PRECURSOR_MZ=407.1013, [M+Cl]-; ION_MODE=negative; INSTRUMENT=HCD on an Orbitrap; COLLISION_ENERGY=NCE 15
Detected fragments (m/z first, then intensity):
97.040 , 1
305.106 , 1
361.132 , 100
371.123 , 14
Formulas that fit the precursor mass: C11H21F5N2O6 (-0.2 ppm), C15H16F4N6O (-0.7 ppm), C28H17F (+1.3 ppm), C12H17F5N6O2 (-3.8 ppm); 52 CHNOPSFCl formulas within 5 ppm
Give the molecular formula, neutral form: C15H16F4N6O
Elucidated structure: Cc1nc(N(C)CC2CN(c3cc(C(F)(F)F)ncn3)C2)[nH]c(=O)c1F
